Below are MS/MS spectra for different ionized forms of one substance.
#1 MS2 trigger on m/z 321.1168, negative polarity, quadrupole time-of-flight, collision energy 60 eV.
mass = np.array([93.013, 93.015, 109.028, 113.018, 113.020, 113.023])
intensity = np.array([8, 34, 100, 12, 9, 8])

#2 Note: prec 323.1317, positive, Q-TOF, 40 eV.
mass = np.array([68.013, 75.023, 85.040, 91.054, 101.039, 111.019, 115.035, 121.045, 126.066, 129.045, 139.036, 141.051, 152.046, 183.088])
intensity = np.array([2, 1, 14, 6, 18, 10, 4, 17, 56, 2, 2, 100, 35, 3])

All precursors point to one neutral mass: 322.1241 from 321.1168 as [M-H]-; 322.1244 from 323.1317 as [M+H]+.
Composition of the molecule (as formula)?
C15H16F2N4O2
Which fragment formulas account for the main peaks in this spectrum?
from the [M-H]- precursor, 113.020 C6H3F2-; 93.013 C6H2F-
Structure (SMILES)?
COc1cc(NC(=O)N(C)C(C)c2ccc(F)c(F)c2)ncn1
